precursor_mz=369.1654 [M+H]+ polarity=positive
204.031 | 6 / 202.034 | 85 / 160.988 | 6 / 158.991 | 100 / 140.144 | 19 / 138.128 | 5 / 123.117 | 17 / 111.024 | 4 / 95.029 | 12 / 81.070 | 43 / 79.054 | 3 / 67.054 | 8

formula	C18H25FN2O3S
smiles	CC(NS(=O)(=O)c1ccccc1F)C(=O)N1C(C)CC2CCCCC21
instrument	Bruker timsTOF Pro 2
collision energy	40 eV
ccs	181.9
